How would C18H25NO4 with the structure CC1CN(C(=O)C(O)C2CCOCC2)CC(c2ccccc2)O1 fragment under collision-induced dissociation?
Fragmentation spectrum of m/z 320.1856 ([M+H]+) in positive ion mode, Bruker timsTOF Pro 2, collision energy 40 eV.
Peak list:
```text
160.1126   1000
105.0704   385
178.1233   355
97.0650   139
118.0657   131
128.0623   117
91.0548   110
130.0656   90
131.0727   87
272.1651   83
143.0859   79
103.0545   69
```
